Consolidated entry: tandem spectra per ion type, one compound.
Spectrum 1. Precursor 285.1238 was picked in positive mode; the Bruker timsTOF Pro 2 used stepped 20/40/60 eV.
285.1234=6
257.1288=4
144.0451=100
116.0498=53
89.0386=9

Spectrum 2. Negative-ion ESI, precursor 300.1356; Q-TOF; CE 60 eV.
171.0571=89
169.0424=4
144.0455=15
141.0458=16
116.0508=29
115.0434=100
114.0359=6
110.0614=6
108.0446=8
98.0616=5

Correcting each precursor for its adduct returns 301.1431 from 285.1238 as [M+H-NH3]+; 301.1429 from 300.1356 as [M-H]-.
1. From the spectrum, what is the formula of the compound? C16H19N3O3
2. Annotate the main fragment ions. from the [M-H]- precursor, 171.0571 C10H7N2O-, 144.0455 C9H6NO-, 141.0458 C9H5N2-, 116.0508 C8H6N-, 115.0434 C8H5N-
3. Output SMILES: NC(=O)C1(CNC(=O)c2ccc3cc[nH]c3c2)CCOCC1
